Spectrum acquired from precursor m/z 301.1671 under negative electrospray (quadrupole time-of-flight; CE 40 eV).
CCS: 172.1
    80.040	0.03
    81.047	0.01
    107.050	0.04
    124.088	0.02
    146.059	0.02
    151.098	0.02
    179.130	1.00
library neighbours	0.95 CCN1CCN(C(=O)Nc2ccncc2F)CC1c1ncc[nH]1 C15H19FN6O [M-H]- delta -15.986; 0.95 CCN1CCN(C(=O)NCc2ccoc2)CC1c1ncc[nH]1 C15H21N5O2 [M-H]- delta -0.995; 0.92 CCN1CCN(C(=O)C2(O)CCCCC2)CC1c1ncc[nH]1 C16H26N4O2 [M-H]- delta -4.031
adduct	[M-H]-
candidate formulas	C16H22N4O2 (+0.3 ppm), C16H27FO2S (+9.3 ppm), C8H23FN6O5 (+9.9 ppm); 18 CHNOPSFCl formulas within 10 ppm
formula	C16H22N4O2
precursor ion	C16H21N4O2-
groups	amide, tertiary amine, piperazine, furan, imidazole
smiles	C(CC(=O)N1CCN(CC)C(c2ncc[nH]2)C1)c1ccoc1
